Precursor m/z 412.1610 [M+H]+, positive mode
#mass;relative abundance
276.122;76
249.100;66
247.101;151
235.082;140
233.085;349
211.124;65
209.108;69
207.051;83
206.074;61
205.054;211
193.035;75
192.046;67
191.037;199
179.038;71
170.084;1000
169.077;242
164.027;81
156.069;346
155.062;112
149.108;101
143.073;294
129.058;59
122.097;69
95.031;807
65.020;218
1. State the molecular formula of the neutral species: C20H24ClF2N3O2
2. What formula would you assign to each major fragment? 191.037 C10H8ClN2+; 169.077 C11H9N2+; 122.097 C8H12N+; 95.031 C3H5F2O+; 65.020 C2H3F2+
3. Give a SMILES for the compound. CC1(C)Cc2c(cnn2-c2ccccc2Cl)CN(C(=O)CCOCC(F)F)C1
4. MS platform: Bruker timsTOF Pro 2
5. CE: 60 eV
6. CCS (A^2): 185.7
